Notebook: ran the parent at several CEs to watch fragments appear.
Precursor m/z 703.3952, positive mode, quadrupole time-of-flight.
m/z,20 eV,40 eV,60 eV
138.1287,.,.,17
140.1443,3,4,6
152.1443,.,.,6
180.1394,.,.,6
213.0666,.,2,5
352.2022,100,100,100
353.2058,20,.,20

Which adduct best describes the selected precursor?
[2M+H]+
Which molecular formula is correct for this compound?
C21H25N3O2
Assigned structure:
n1cc(-c2ccccc2)c(=O)n(CC(=O)N2CCCC3CCCCC32)c1
